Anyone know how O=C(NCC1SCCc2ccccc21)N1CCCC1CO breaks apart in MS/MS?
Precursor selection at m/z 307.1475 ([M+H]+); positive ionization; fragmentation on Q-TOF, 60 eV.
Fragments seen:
67.0539|111 = C5H7+
82.0644|38 = C5H8N+
84.0806|89 = C5H10N+
85.0640|62 = C5H9O+
91.0543|92 = C7H7+
100.0756|22 = C5H10NO+
102.0916|88 = C5H12NO+
115.0543|122 = C9H7+
117.0698|78 = C9H9+
127.0546|209 = C10H7+
128.0623|650 = C10H8+
129.0700|999 = C10H9+
134.0190|32 = C8H6S+
135.0264|115 = C8H7S+
148.0337|30 = C9H8S+
163.0581|113 = C10H11S+
